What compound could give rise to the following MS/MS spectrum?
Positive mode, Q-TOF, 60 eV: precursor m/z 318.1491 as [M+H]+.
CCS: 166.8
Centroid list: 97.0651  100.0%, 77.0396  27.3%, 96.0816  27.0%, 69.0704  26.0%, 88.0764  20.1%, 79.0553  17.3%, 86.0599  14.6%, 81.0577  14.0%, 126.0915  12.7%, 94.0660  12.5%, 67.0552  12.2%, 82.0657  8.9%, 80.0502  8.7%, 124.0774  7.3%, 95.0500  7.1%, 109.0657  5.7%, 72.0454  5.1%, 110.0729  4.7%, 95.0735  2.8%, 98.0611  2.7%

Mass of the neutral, [M+H]+ basis: 318.1491 - 1.0073 = 317.1418 Da
Even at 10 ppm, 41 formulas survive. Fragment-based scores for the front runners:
C21H19NO2 +0.8 ppm, 100%
C13H20F5NO2 +1.3 ppm, 100%
C13H23N3O4S +2.8 ppm, 100%
C10H19N7O5 -9.3 ppm, 100%
On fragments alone C13H23N3O4S and C21H19NO2 are a draw. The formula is C13H23N3O4S (+2.8 ppm, RDBE 4).
Given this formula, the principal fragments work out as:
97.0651 C6H9O+, loss of C7H15N3O3S
96.0816 C6H10N+, loss of C7H14N2O4S
88.0764 C4H10NO+, loss of C9H14N2O3S
77.0396 C6H5+, loss of C7H19N3O4S
69.0704 C5H9+, loss of C8H15N3O4S
The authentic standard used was 3-[(2-methoxyethyl)({2-oxa-7-azaspiro[4.4]nonane-7-sulfonyl})amino]propanenitrile, C13H23N3O4S, SMILES N(CCC#N)(CCOC)S(=O)(=O)N1CCC2(CCOC2)C1.
